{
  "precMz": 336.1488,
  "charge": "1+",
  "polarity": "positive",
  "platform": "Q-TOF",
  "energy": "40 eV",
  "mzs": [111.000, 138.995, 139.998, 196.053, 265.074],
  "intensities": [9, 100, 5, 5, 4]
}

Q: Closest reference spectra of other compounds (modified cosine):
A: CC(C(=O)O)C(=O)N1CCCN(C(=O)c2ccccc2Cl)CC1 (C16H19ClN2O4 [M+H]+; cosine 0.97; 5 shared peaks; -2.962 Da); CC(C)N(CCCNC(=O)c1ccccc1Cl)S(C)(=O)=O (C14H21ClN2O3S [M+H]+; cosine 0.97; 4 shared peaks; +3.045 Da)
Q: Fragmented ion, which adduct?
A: [M+H]+
Q: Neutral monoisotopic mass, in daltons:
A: 335.1401
Q: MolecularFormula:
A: C17H22ClN3O2
Q: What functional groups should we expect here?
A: amide, urea, benzene ring, aryl chloride
Q: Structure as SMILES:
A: C=C(C)CNC(=O)N1CCCN(C(=O)c2ccc(Cl)cc2)CC1
Q: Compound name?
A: 4-(4-chlorobenzoyl)-N-(2-methylprop-2-en-1-yl)-1,4-diazepane-1-carboxamide
